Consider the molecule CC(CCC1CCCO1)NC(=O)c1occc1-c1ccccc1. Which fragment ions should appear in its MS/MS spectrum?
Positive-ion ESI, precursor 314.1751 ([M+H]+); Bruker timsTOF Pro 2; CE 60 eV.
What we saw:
67.0543	40	C5H7+
71.0493	48	C4H7O+
77.0384	21	C6H5+
81.0700	25	C6H9+
89.0386	49
115.0547	999	C9H7+
127.0547	76	C10H7+
143.0500	106	C10H7O+
171.0449	440	C11H7O2+
Collision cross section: 173.3
